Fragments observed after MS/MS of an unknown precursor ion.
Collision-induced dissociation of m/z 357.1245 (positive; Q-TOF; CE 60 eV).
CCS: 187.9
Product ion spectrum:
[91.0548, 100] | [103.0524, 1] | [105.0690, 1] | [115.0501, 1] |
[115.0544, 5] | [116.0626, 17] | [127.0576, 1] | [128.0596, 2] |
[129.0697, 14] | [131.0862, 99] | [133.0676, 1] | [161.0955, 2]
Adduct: [M+Na]+
Formula: C17H22N2O3S
Name: 5-tert-butyl-3-[(1,2,3,4-tetrahydronaphthalene-1-sulfonyl)methyl]-1,2,4-oxadiazole
Smiles: CC(C)(C)c1nc(CS(=O)(=O)C2CCCc3ccccc32)no1
